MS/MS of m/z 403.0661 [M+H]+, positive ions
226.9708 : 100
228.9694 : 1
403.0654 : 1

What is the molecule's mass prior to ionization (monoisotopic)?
402.0579
Proposed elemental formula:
C19H19BrN2O3
Resolved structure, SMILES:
CN1C(=O)CCN(Cc2cc3c(cc2Br)OCCO3)c2ccccc21
Identify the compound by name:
5-[(7-bromo-2,3-dihydro-1,4-benzodioxin-6-yl)methyl]-1-methyl-2,3,4,5-tetrahydro-1H-1,5-benzodiazepin-2-one
MS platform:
Bruker timsTOF Pro 2
CE:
20 eV
Collision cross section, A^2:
180.1
